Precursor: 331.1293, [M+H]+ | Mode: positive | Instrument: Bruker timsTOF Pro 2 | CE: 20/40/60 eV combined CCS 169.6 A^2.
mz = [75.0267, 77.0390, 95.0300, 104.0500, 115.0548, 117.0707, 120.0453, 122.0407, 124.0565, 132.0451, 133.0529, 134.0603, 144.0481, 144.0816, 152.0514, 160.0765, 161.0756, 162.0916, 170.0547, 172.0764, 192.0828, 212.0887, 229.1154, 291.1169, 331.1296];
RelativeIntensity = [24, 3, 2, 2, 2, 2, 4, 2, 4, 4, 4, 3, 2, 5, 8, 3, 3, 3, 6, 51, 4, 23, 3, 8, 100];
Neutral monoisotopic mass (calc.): 330.1214. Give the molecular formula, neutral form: C15H20F2N2O2S. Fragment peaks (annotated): 291.1169 C15H19N2O2S+, 229.1154 C11H15F2N2O+, 212.0887 C11H12F2NO+, 170.0547 C9H8F2O+, 134.0603 C8H8NO+, 77.0390 C6H5+, 75.0267 C3H7S+. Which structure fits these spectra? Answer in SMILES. CSC(C)C(=O)NC1CCN(c2ccccc2OC(F)F)C1.
